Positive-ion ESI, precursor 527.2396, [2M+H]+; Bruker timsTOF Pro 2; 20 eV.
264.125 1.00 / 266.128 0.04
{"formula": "C14H17NO4", "fragments": "264.125 C14H18NO4+"}
